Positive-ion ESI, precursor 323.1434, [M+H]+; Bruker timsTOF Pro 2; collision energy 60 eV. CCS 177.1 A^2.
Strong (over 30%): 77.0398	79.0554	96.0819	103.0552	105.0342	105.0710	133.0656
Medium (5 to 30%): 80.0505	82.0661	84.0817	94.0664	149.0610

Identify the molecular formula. C16H22N2O3S. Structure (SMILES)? O=S(=O)(c1ccc2c(c1)CCCO2)N1CCCC2CNCC21.
